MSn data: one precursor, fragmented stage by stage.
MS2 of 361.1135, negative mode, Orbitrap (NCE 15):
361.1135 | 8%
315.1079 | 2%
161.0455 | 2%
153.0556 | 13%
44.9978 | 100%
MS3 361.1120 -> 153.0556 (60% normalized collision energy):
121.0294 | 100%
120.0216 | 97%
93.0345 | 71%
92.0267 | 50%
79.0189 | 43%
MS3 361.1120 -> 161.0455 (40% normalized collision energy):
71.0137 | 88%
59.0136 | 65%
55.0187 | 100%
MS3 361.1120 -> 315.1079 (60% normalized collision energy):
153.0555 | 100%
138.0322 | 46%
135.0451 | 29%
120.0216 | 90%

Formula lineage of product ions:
C15H21O10- -(C7H12O7)-> C8H9O3-
C15H21O10- -(C9H12O5)-> C6H9O5-
C15H21O10- -(CH2O2)-> C14H19O8-
Adduct: [M+HCOO]-
Formula: C14H20O8
Class: Organic oxygen compounds > Organooxygen compounds > Carbohydrates and carbohydrate conjugates
Smiles: c1cc(CO)cc(OC)c1OC1OC(CO)C(O)C(O)C1O
Name: vanilloloside
